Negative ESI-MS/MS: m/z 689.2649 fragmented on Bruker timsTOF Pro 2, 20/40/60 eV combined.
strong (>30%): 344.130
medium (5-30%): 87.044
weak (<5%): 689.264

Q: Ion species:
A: [2M-H]-
Q: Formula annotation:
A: C14H23N3O5S
Q: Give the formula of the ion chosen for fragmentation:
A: C28H45N6O10S2-
Q: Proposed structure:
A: Cc1nc(S(=O)(=O)N2CCC(O)(C(C)(C)C(=O)O)CC2)cn1C
Q: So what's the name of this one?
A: 2-{1-[(1,2-dimethyl-1H-imidazol-4-yl)sulfonyl]-4-hydroxypiperidin-4-yl}-2-methylpropanoic acid
